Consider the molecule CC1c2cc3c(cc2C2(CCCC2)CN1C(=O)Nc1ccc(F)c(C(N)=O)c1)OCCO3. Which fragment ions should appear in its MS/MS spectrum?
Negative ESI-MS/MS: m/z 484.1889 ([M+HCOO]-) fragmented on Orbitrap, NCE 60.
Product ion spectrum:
41.9981 86
44.9977 19
103.0296 14
110.0407 9
115.0297 5
116.0136 6
131.0244 4
136.0199 76
153.0463 100
159.0194 90
161.0148 3
179.0256 63
214.0867 10
215.0945 31
216.1024 22
228.1025 6
229.1102 4
230.1179 32
242.1180 32
256.1337 9
